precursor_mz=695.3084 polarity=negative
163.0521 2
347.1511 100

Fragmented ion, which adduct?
[2M-H]-
Neutral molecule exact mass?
348.1586
Provide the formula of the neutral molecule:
C20H20N4O2
Which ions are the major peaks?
347.1511 C20H19N4O2-
Predicted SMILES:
O=C(NCCN(Cc1ccccc1)c1ccccn1)c1ccc(O)nc1
MS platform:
Bruker timsTOF Pro 2
Collision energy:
40 eV
CCS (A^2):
271.4
